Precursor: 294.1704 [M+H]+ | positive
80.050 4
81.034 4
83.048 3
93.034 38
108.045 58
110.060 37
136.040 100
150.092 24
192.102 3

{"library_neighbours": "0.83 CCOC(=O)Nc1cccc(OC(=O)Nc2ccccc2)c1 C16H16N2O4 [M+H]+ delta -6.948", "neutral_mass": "293.1627", "candidate_formulas": "C16H23NO4 (+1.4 ppm), C13H24FNO5 (-2.5 ppm), C9H20F5N5 (-2.6 ppm), C11H24ClN5O2 (+4.3 ppm), C16H24ClN3 (-9.4 ppm); 14 CHNOPSFCl formulas within 10 ppm", "formula": "C16H23NO4", "fragments": "136.040 C7H6NO2+, 108.045 C6H6NO+, 93.034 C6H5O+", "smiles": "CCC(C)Oc1cccc(NC(=O)CC(C)(C)C(=O)O)c1", "instrument": "Bruker timsTOF Pro 2", "collision_energy": "40 eV", "ccs": "177.4"}
